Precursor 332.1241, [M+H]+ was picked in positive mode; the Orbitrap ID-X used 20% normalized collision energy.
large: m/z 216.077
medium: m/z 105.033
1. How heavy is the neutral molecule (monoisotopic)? 331.1168
2. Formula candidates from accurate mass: C16H17N3O5 (0.0 ppm), C17H21N3S2 (-2.6 ppm), C10H18N7O4P (+3.1 ppm), C13H24ClF2NO2S (-4.9 ppm); 28 CHNOPSFCl formulas within 5 ppm
3. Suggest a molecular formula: C16H17N3O5
4. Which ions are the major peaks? 216.077 C11H10N3O2+, 105.033 C7H5O+
5. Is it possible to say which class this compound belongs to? Pyrimidine nucleosides / Pyrimidine 2-deoxyribonucleosides
6. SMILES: O=C(Nc1ccn(C2CC(O)C(CO)O2)c(=O)n1)c1ccccc1
7. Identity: N4-Benzoyl-2'-deoxycytidine
